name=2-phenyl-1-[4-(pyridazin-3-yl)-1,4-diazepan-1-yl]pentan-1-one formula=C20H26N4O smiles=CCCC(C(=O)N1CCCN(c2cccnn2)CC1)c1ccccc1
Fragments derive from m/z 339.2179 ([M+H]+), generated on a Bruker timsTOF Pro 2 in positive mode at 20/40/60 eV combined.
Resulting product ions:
91.0550 : 473 = C7H7+
108.0565 : 55 = C5H6N3+
122.0721 : 96 = C6H8N3+
133.1020 : 27 = C10H13+
136.0878 : 158 = C7H10N3+
162.1031 : 34 = C9H12N3+
179.1296 : 569 = C9H15N4+
339.2185 : 1000 = C20H27N4O+
